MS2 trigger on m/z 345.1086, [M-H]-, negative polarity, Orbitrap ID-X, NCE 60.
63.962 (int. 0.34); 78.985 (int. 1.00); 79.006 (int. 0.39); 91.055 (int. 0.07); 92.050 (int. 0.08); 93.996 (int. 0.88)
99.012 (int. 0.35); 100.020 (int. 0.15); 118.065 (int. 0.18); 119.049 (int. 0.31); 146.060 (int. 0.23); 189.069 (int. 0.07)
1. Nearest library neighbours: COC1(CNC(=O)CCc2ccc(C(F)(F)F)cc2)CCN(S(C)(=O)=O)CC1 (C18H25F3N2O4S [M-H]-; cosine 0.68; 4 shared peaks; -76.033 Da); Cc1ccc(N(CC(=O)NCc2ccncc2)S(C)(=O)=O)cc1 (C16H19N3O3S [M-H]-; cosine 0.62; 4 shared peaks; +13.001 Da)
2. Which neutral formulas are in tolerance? C17H18N2O6 (-1.8 ppm), C18H19FN2O2S (+2.2 ppm), C12H21F3N2O4S (-4.4 ppm); 41 CHNOPSFCl formulas within 5 ppm
3. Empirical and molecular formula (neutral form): C12H21F3N2O4S
4. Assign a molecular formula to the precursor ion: C12H20F3N2O4S-
5. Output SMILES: COC1(CNC(=O)CCC(F)(F)F)CCN(S(C)(=O)=O)CC1
